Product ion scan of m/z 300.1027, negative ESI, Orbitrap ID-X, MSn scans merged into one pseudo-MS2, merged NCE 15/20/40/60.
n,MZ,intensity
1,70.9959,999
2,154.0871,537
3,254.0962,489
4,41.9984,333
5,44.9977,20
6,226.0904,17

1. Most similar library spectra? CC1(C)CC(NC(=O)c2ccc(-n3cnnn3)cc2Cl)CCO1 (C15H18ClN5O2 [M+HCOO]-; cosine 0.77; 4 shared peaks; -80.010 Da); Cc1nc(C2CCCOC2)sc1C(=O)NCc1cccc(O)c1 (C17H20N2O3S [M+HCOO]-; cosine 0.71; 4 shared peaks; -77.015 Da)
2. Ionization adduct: [M+HCOO]-
3. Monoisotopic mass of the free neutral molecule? 255.1041
4. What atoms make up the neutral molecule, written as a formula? C11H17N3O2S
5. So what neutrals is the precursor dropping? CH2O2 (formic acid from the adduct) to 254.0962
6. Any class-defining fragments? 41.9984 = cyanate
7. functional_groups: amide; alcohol
8. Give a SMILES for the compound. Cc1nnsc1C(=O)NCC1(O)CCCCC1
